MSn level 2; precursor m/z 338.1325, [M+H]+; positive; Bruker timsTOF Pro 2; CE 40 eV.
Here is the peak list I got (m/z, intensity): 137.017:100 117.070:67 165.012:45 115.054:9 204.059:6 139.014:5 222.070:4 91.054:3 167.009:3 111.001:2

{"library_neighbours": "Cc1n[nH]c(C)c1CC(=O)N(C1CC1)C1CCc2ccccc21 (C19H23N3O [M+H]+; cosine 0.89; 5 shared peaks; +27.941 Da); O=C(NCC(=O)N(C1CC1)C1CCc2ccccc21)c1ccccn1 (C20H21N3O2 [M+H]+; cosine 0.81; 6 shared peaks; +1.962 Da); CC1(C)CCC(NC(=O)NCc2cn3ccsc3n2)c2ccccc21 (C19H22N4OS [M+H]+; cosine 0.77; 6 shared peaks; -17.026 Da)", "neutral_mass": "337.1249", "candidate_formulas": "C13H18F3N3O4 (+0.8 ppm), C19H19N3OS (+1.0 ppm), C11H20F5N3OS (+1.5 ppm), C9H20FN9S2 (-4.4 ppm), C14H25FNO3PS (-7.3 ppm); 58 CHNOPSFCl formulas within 10 ppm", "formula": "C19H19N3OS", "diagnostic_ions": "91.054 = benzyl/tropylium", "smiles": "C1CC1N(C(=O)Cc1cn2ccsc2n1)C1CCc2ccccc21", "name": "N-cyclopropyl-N-(2,3-dihydro-1H-inden-1-yl)-2-{imidazo[2,1-b][1,3]thiazol-6-yl}acetamide"}
